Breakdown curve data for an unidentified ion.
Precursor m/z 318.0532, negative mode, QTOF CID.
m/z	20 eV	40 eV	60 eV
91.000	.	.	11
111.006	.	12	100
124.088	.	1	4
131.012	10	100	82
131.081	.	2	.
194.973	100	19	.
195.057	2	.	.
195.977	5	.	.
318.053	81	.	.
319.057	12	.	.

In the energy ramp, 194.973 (C6H2F3O2S-) starts as the base peak and 111.006 (C6HF2-) ends as it.
{"adduct": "[M-H]-", "fragments": "194.973 C6H2F3O2S-, 131.012 C6H2F3-, 111.006 C6HF2-", "formula": "C12H12F3N3O2S", "smiles": "N(c1cc(C(C)C)n[nH]1)S(=O)(=O)c1cc(F)c(F)c(F)c1"}
